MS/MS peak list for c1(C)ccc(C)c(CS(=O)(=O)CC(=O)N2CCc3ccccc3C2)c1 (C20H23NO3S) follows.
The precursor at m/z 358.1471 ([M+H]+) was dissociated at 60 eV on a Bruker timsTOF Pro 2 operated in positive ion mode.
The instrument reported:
Mass, rel. int. [%], label
77.040, 5, C6H5+
91.055, 33, C7H7+
93.071, 3, C7H9+
103.055, 8, C8H7+
104.063, 8, C8H8+
115.055, 5, C9H7+
117.071, 12, C9H9+
119.086, 100, C9H11+
Collision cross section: 177.4
